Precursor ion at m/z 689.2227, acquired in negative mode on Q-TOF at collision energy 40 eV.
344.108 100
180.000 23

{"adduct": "[2M-H]-", "formula": "C17H19N3O3S", "precursor_ion": "C34H37N6O6S2-", "fragments": "344.108 C17H18N3O3S-"}
